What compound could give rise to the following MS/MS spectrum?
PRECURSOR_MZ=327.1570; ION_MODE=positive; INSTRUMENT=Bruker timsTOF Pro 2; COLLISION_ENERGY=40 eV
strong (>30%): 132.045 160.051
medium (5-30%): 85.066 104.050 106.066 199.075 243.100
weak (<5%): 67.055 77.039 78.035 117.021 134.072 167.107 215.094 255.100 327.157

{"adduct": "[M+H]+", "precursor_ion": "C16H19N6O2+", "formula": "C16H18N6O2", "rdbe": "11", "groups": "amide; benzene ring; pyrazole", "smiles": "Cn1nnc2cc(C(=O)Nc3cnn(CC4CCCO4)c3)ccc21"}
